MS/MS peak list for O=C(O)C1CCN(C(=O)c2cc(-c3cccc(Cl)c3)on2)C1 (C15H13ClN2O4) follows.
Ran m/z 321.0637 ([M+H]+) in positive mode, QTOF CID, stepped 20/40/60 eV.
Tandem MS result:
mz,intensity,formula
70.0651,14,C4H8N+
96.0446,32,C5H6NO+
110.9997,43,C6H4Cl+
123.0000,18,
124.0398,100,C6H6NO2+
138.9951,73,
142.0503,14,C6H8NO3+
150.0106,28,C8H5ClN+
206.0009,100,C10H5ClNO2+
275.0585,13,C14H12ClN2O2+
303.0532,51,C15H12ClN2O3+
321.0637,60,C15H14ClN2O4+
